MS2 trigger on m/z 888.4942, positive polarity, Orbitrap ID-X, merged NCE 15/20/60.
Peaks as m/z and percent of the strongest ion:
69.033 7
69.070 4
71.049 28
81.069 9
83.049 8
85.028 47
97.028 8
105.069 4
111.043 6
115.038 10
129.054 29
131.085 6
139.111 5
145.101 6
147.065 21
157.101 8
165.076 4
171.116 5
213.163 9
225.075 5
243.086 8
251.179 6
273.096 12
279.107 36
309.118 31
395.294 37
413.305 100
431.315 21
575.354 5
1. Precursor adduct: [M+NH4]+
2. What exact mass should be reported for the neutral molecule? 870.4613
3. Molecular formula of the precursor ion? C44H74NO17+
4. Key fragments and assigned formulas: 413.305 C27H41O3+; 395.294 C27H39O2+; 129.054 C6H9O3+; 85.028 C4H5O2+; 71.049 C4H7O+
5. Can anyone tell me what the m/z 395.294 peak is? C27H39O2+
6. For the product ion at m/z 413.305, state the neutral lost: C17H33NO14
7. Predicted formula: C44H70O17
8. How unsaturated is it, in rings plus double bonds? 10
9. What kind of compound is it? Steroids and steroid derivatives
10. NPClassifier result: Terpenoids; Steroids; Spirostane steroids
11. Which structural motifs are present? alcohol; glycoside; steroid-type tetracycle
12. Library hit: PolyphyllinH
13. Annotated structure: CC1CCC2(OC1)OC1CC3C4CC=C5CC(OC6OC(CO)C(OC7OC(CO)C(O)C7O)C(O)C6OC6OC(C)C(O)C(O)C6O)CCC5(C)C4CCC3(C)C1(O)C2C
